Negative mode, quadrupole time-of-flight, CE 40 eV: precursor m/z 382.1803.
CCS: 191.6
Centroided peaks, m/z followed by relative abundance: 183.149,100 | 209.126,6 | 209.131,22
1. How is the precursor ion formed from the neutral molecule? [M+HCOO]-
2. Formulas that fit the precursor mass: C17H27N3O2S (-0.9 ppm), C17H24F5N (-2.4 ppm), C14H25F6NO (-5.7 ppm); 30 CHNOPSFCl formulas within 10 ppm
3. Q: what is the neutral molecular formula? C17H27N3O2S
4. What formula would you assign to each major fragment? 183.149 C10H19N2O-
5. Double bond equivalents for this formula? 6
6. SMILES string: CCCNC(=O)C1(NC(=O)Cc2csc(CC)n2)CCCCC1
